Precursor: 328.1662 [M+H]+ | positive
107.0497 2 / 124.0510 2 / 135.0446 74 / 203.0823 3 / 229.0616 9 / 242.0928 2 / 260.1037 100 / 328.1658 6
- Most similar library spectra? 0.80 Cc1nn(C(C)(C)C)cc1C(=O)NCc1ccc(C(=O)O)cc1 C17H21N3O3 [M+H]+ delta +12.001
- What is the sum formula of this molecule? C18H21N3O3
- Assigned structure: CN(Cc1ccc(C(=O)O)cc1)C(=O)c1ccnn1C1CCCC1
- What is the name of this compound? 4-{[1-(1-cyclopentyl-1H-pyrazol-5-yl)-N-methylformamido]methyl}benzoic acid
- Instrument: Bruker timsTOF Pro 2
- Energy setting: 20 eV
- Collision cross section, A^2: 178.6
